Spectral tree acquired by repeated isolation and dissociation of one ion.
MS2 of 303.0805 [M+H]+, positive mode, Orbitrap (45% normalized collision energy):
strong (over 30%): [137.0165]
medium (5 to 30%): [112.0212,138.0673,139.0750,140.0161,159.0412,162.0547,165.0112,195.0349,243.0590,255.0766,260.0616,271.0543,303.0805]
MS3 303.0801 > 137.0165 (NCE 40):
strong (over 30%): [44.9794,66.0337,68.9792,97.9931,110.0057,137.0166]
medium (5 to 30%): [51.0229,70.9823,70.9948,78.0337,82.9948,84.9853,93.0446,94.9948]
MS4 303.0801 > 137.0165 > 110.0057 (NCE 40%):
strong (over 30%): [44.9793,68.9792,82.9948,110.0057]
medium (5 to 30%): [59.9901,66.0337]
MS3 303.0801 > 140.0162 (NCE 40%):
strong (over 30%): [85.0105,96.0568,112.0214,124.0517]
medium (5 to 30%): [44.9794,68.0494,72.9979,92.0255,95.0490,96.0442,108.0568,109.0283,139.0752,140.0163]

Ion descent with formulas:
C15H15N2O3S+ -(C9H10O3)-> C6H5N2S+ -(CHN)-> C5H4NS+
1. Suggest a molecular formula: C15H14N2O3S
2. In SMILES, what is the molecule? COc1ccc(Nc2nc(-c3ccoc3)cs2)c(OC)c1
